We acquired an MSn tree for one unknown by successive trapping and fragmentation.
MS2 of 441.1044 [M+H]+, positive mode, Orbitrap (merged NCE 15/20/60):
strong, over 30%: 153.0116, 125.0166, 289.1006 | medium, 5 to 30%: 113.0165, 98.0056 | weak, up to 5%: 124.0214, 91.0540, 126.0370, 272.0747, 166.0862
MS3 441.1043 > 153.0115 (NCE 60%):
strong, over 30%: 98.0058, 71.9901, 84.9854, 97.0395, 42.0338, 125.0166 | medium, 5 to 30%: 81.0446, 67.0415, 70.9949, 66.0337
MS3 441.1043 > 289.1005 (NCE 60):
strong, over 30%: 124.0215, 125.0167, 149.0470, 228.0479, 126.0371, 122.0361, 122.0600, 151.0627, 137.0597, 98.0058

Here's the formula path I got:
C21H21N4O3S2+ -(C15H16N2O2S)-> C6H5N2OS+
C21H21N4O3S2+ -(C6H4N2OS)-> C15H17N2O2S+
Formula	C21H20N4O3S2
Smiles	COc1cccc(C2CC(c3cccs3)=NN2C(=O)CSc2ncccn2)c1OC
